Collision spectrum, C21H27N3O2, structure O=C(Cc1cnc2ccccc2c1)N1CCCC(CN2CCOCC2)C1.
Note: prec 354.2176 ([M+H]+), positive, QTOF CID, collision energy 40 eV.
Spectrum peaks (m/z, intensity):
98.096 ... 167
100.076 ... 162
142.065 ... 116
144.081 ... 53
170.061 ... 999
185.165 ... 166
267.149 ... 30
354.218 ... 32
